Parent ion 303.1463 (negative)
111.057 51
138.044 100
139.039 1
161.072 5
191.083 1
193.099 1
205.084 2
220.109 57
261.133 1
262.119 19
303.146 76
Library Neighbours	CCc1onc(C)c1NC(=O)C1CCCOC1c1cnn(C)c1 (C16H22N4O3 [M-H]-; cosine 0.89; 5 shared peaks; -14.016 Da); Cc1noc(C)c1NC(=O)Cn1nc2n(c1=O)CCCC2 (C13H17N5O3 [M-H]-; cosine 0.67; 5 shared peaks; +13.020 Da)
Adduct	[M-H]-
Neutral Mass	304.1535
Formula	C15H20N4O3
Fragments	262.119 C13H16N3O3-; 138.044 C6H6N2O2-; 111.057 C5H7N2O-
Rdbe	8
Smiles	Cc1noc(C)c1NC(=O)C1CCCOC1c1cnn(C)c1
Instrument	Bruker timsTOF Pro 2
Collision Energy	20 eV
Ccs	173.1
